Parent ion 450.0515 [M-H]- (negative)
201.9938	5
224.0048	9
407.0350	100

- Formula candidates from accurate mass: C18H13ClF3N7S (-1.3 ppm), C13H16ClF2N9OS2 (+2.6 ppm), C19H8F3N9S (+2.7 ppm), C21H6F5N7 (-3.8 ppm); 174 CHNOPSFCl formulas within 5 ppm
- Identify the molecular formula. C18H13ClF3N7S
- Give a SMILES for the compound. Cn1c(SCc2nnnn2-c2ccc(C(F)(F)F)cc2)nnc1-c1ccccc1Cl
- Instrument: Orbitrap ID-X
- Energy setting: NCE 20
